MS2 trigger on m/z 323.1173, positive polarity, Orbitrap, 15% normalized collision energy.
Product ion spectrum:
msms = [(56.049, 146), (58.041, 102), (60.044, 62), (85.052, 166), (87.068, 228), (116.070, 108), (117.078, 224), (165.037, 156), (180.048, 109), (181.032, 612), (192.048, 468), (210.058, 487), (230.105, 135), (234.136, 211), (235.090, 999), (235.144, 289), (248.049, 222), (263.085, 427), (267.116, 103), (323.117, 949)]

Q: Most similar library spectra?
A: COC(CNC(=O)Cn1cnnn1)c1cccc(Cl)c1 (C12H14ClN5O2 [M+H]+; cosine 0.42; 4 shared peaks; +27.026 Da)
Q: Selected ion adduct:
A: [M+H]+
Q: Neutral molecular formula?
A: C14H18N4O3S
Q: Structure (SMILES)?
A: COCCNC(=O)Cn1nnc2sc3c(c2c1=O)CCCC3
